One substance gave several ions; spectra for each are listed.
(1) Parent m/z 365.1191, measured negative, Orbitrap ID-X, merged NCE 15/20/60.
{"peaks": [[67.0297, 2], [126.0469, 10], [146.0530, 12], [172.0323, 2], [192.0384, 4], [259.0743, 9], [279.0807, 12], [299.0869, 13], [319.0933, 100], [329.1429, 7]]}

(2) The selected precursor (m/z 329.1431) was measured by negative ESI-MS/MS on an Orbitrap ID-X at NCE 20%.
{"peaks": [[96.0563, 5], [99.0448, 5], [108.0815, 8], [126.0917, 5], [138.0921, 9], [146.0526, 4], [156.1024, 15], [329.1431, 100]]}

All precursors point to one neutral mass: 330.1497 from 365.1191 as [M+Cl]-, 330.1504 from 329.1431 as [M-H]-.
{"formula": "C14H20F2N4O3", "fragments": "from the [M+Cl]- precursor, 329.1429 C14H19F2N4O3-; 146.0530 C5H6F2N3-; 126.0469 C5H5FN3-", "smiles": "Cn1ncc(NC(=O)N2CCOC(C3CCCO3)C2)c1C(F)F"}
